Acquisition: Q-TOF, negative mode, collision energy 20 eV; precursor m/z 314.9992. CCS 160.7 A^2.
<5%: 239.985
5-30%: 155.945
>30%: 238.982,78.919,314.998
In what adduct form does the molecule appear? [M-H]-. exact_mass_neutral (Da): 316.0059. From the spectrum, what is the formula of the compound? C11H13BrN2O4. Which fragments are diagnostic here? 78.919 = bromide. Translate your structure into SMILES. COCC(C)(NC(=O)c1ccncc1Br)C(=O)O.
